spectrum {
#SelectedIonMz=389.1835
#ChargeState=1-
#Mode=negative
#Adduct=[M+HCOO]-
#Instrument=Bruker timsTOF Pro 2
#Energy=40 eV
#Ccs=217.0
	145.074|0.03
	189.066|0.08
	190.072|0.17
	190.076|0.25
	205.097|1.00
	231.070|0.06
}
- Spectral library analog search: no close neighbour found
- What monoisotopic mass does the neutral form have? 344.1848
- Anyone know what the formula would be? C18H24N4O3
- Assign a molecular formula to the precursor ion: C19H25N4O5-
- Top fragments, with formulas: 205.097 C11H13N2O2-, 190.076 C10H10N2O2-, 189.066 C10H9N2O2-
- Molecular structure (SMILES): COC(=O)c1ccc(CNC(=O)NCC23CC(CN2)C3)nc1C1CC1
